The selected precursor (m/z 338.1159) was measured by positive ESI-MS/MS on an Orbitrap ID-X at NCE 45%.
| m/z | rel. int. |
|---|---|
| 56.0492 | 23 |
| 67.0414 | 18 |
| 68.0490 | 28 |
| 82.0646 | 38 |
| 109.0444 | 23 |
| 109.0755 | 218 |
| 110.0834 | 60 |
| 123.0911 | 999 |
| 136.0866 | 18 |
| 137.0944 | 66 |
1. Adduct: [M+H]+
2. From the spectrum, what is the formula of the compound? C15H19N3O4S
3. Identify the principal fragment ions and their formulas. 137.0944 C7H11N3+, 123.0911 C7H11N2+, 110.0834 C6H10N2+, 109.0755 C6H9N2+
4. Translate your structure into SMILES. COC(=O)c1ccc(S(=O)(=O)NCCc2cc(C)n(C)n2)cc1
